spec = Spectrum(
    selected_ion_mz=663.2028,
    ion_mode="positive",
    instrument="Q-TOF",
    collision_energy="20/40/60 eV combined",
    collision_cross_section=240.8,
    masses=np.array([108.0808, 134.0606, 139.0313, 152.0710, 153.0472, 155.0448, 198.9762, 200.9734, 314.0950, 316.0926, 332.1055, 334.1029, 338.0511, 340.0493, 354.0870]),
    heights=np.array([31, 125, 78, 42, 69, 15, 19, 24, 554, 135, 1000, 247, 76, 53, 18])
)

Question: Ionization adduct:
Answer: [2M+H]+
Question: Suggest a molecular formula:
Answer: C18H18ClNO3
Question: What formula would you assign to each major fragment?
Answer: 332.1055 C18H19ClNO3+; 314.0950 C18H17ClNO2+; 153.0472 C9H10Cl+; 139.0313 C8H8Cl+; 134.0606 C8H8NO+
Question: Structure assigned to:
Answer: 3-[3-(3-chloro-4-methylphenyl)propanamido]-4-methylbenzoic acid
Question: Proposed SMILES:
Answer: Cc1ccc(CCC(=O)Nc2cc(C(=O)O)ccc2C)cc1Cl
